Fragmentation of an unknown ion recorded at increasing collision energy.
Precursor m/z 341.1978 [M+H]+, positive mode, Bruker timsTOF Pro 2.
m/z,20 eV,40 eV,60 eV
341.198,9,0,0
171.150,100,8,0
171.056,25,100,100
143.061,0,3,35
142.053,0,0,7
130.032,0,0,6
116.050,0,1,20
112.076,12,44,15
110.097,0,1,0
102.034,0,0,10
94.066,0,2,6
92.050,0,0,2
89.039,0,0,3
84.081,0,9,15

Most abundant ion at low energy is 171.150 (C9H19N2O+); at high energy it is 171.056 (C10H7N2O+).
1. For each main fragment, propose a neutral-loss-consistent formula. 171.150 C9H19N2O+; 171.056 C10H7N2O+; 143.061 C9H7N2+; 116.050 C8H6N+; 112.076 C6H10NO+; 84.081 C5H10N+
2. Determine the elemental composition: C19H24N4O2
3. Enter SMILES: CCCNC(=O)C1CCN(C(=O)c2ccccc2-c2ncc[nH]2)CC1
